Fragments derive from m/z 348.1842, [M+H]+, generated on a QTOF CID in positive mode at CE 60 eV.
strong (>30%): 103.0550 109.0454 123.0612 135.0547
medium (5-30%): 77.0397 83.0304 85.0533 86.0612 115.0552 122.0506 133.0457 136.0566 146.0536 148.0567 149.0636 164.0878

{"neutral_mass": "347.1758", "precursor_ion": "C17H23FN5O2+", "diagnostic_ions": "109.0454 = fluorobenzyl", "formula": "C17H22FN5O2", "smiles": "CC(C)(C)c1nnnn1CC(=O)N1CCOC(c2ccc(F)cc2)C1"}
